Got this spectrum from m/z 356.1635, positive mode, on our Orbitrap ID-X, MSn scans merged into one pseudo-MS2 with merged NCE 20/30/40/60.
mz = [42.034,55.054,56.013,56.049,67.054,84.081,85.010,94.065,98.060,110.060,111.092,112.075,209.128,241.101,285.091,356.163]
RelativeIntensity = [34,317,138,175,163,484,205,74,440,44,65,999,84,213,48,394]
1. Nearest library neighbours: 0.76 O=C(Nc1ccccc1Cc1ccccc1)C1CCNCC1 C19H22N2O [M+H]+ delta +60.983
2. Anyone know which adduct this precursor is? [M+H]+
3. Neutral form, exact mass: 355.1566
4. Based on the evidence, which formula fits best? C16H25N3O4S
5. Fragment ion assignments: 112.075 C6H10NO+, 98.060 C5H8NO+, 84.081 C5H10N+
6. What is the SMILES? O=C(NC1CSC(C(=O)O)C1)C1CCN(C(=O)N2CCCC2)CC1
